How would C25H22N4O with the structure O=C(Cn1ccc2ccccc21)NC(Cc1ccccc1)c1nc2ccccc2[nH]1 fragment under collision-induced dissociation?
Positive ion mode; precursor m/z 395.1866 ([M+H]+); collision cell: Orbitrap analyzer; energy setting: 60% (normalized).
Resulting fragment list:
mass | Height | label
92.049 | 6 | 
103.054 | 8 | C8H7+
119.060 | 5 | C7H7N2+
130.065 | 64 | C9H8N+
146.071 | 3 | C8H8N3+
206.084 | 12 | 
219.092 | 16 | C15H11N2+
220.100 | 3 | C15H12N2+
221.107 | 100 | C15H13N2+
